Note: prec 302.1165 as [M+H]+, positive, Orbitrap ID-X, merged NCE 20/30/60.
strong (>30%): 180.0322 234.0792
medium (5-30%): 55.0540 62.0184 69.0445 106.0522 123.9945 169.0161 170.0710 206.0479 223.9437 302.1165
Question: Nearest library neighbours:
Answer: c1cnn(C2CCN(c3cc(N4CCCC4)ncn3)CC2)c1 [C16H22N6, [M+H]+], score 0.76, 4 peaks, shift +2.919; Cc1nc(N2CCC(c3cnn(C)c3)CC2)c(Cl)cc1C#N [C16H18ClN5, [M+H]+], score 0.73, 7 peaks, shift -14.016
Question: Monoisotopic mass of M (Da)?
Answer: 301.1094
Question: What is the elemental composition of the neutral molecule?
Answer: C15H16ClN5
Question: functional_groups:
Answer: nitrile; pyridine; piperidine; imidazole; aryl chloride
Question: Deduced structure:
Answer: Cc1nc(N2CCC(n3ccnc3)CC2)c(Cl)cc1C#N
